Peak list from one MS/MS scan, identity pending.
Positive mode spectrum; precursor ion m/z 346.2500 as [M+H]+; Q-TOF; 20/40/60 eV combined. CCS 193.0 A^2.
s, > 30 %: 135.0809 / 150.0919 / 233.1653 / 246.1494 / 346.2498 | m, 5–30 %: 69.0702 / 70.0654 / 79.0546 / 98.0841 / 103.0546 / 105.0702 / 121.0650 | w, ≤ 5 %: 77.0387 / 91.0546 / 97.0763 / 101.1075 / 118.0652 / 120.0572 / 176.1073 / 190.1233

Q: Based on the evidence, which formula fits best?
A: C20H31N3O2
Q: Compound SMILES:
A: COc1ccc(C(CN2CCN(C)CC2)NC(=O)C2CCCC2)cc1
